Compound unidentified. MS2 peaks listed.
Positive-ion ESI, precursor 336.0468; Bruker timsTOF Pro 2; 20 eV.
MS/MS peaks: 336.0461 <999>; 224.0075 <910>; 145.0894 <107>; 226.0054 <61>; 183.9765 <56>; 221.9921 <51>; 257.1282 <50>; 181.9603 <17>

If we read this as [M+H]+, the neutral should be 336.0468 - 1.0073 = 335.0395 Da.
The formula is C13H14BrN5O (+4.0 ppm, RDBE 9).
Working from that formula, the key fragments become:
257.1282 C13H15N5O+, loss of a bromine radical (Br)
224.0075 C10H11BrN+, loss of C3H4N4O
221.9921 C10H9BrN+, loss of C3H6N4O
183.9765 C7H7BrN+, loss of C6H8N4O
145.0894 C10H11N+, loss of C3H4BrN4O
Assign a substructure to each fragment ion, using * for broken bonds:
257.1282 *c1ccccc1N1CCC(NC(=O)c2c[nH]nn2)C1
224.0075 *C1CCN(c2ccccc2Br)C1
221.9921 *C1CCN(c2ccccc2Br)C1
145.0894 *c1ccccc1N1CCC(*)C1
Identified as N-[1-(2-bromophenyl)pyrrolidin-3-yl]-1H-1,2,3-triazole-4-carboxamide (C13H14BrN5O); SMILES: O=C(NC1CCN(c2ccccc2Br)C1)c1c[nH]nn1
